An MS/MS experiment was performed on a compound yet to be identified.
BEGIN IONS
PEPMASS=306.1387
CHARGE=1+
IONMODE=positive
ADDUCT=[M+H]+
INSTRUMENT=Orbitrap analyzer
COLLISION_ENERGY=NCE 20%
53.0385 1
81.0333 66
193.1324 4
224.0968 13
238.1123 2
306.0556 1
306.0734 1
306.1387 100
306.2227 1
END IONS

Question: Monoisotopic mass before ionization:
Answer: 305.1310
Question: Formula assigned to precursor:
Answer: C14H20N5OS+
Question: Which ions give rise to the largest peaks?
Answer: 224.0968 C9H14N5S+; 81.0333 C5H5O+
Question: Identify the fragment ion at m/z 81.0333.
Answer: C5H5O+
Question: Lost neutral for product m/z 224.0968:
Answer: C5H6O
Question: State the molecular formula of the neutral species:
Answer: C14H19N5OS
Question: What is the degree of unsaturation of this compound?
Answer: 8
Question: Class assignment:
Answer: Aminotriazines
Question: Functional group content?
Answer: aniline nitrogen; thioether; piperidine; furan
Question: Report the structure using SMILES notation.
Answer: C1CCN(c2nc(N)nc(CSCc3ccco3)n2)CC1
Question: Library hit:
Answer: [1,3,5]Triazine, 2-amino-4-(furan-2-ylmethylsulfanylmethyl)-6-(piperidin-1-yl)-
